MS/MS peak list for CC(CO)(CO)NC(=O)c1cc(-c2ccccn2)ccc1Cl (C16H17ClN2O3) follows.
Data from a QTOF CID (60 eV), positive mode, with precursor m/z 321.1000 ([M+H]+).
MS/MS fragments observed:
<mzs>78.0350 126.0469 127.0541 152.0499 153.0577 161.0159 162.0114 179.0602 188.0266 190.0424 216.0222</mzs>
<intensities>4 5 3 8 63 3 5 3 100 7 2</intensities>
